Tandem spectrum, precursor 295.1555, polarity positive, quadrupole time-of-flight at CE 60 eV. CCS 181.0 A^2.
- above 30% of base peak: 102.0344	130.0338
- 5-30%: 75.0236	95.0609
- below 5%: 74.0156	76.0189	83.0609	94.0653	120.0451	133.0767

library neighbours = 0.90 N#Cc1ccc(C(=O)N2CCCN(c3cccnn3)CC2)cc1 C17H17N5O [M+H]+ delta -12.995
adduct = [M+H]+
neutral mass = 294.1481
formula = C17H18N4O
smiles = Cn1cc(C2CCCCN2C(=O)c2cccc(C#N)c2)cn1
